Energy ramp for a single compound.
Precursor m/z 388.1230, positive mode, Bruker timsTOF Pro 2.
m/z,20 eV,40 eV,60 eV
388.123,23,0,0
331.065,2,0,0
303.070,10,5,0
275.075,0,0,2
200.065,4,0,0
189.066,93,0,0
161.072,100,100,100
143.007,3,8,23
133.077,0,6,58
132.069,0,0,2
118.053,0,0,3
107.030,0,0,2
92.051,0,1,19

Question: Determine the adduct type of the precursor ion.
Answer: [M+H]+
Question: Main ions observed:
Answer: 189.066 C10H9N2O2+, 143.007 C7H5ClF+
Question: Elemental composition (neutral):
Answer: C20H19ClFN3O2
Question: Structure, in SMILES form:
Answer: Cn1c(=O)n(CC(=O)N(Cc2c(F)cccc2Cl)C2CC2)c2ccccc21
